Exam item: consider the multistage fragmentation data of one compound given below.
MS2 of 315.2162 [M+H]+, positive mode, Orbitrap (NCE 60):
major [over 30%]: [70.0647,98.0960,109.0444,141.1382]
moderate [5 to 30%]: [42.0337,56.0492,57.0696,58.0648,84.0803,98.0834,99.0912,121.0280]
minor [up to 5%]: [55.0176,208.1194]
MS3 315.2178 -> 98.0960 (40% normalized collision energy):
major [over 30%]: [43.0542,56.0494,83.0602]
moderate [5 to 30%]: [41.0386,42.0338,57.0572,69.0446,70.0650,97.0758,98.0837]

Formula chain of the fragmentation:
C18H27N4O+ -(C12H15N3O)-> C6H12N+
Q: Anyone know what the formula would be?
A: C18H26N4O
Q: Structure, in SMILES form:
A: Cc1ccc(-c2noc(CCN3CCN(C(C)C)CC3)n2)cc1
